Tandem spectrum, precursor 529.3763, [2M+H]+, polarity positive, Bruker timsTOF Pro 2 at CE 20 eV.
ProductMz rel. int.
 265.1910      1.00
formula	C15H24N2O2
fragments	265.1910 C15H25N2O2+
